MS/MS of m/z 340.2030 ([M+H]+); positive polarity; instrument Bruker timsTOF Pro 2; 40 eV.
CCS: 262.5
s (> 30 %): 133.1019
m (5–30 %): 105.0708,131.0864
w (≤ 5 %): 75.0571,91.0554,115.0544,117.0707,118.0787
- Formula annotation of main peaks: 133.1019 C10H13+, 131.0864 C10H11+, 105.0708 C8H9+, 91.0554 C7H7+
- Loss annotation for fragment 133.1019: C10H13N3O2
- Candidate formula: C20H25N3O2
- Ring/double-bond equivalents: 10
- Structural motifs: amide, urea, benzene ring
- Name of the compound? 2-[(benzylcarbamoyl)amino]-N-[1-(2,5-dimethylphenyl)ethyl]acetamide
- Molecular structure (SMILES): Cc1ccc(C)c(C(C)NC(=O)CNC(=O)NCc2ccccc2)c1
